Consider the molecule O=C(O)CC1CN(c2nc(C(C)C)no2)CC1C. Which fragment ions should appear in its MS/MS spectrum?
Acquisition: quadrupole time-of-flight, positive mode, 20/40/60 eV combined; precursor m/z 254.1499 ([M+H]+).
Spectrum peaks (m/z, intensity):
TALL (above 30% of base peak): 170.0818 254.1505 [C12H20N3O3+]
MEDIUM (5-30%): 79.0554 [C6H7+] 81.0708 [C6H9+] 82.0659 [C5H8N+] 85.0658 [C5H9O+] 109.0657 [C7H9O+] 110.0608 [C6H8NO+] 124.0764 [C7H10NO+] 126.0919 [C7H12NO+] 127.0759 [C7H11O2+] 152.0718
Ion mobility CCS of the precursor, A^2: 159.5
